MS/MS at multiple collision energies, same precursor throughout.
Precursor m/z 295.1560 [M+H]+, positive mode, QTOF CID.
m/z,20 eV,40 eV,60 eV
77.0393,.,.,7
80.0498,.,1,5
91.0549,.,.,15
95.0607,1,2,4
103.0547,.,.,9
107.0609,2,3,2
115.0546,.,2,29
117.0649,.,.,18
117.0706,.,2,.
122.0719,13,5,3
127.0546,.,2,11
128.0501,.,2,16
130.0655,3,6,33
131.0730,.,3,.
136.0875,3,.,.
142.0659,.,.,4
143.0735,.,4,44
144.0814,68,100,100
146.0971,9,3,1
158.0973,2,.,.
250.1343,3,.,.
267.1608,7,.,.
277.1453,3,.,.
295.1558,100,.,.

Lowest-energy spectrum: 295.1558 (C17H19N4O+) on top. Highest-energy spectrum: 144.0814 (C10H10N+) on top.
For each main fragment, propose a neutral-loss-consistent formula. 144.0814 C10H10N+; 143.0735 C10H9N+; 130.0655 C9H8N+; 128.0501 C9H6N+; 127.0546 C10H7+; 122.0719 C6H8N3+; 115.0546 C9H7+. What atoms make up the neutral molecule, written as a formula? C17H18N4O. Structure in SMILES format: Cc1cc2ccccc2n1CC(=O)N1CCc2[nH]ncc2C1.
